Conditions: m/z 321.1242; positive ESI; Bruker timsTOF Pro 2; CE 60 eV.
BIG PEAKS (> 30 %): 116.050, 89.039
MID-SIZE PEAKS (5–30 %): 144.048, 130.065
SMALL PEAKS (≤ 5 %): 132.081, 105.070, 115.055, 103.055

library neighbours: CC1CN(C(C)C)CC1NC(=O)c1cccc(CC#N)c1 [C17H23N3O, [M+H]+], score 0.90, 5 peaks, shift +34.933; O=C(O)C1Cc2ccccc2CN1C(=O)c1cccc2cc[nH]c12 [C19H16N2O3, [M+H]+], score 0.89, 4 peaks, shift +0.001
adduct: [M+H]+
neutral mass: 320.1161
formula: C19H16N2O3
smiles: N#CCc1cccc(C(=O)N2Cc3ccccc3CC2C(=O)O)c1
